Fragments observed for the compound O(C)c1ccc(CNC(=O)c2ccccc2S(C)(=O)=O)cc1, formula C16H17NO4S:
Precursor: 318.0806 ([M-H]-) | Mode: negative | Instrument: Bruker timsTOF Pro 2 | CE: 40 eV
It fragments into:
# Big peaks, > 30 %
78.986; 155.017
# Mid-size peaks, 5–30 %
63.963
# Small peaks, ≤ 5 %
91.055; 93.035; 139.993; 180.996
CCS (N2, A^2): 177.1
